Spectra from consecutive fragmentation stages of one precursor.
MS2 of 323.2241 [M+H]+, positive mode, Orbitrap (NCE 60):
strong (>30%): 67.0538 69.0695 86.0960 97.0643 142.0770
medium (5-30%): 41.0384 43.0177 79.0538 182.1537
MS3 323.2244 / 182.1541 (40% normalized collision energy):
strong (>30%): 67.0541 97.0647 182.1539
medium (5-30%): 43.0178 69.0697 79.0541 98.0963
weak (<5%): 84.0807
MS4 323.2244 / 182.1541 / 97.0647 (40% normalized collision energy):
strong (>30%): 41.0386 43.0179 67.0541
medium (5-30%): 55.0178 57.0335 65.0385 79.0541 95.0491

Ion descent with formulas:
C17H28FN4O+, minus C6H8FN3 gives C11H20NO+, minus C5H11N gives C6H9O+
FORMULA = C17H27FN4O
SMILES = C1CCCCN1C1(CNc2nc(C)nc(C)c2F)CCOCC1
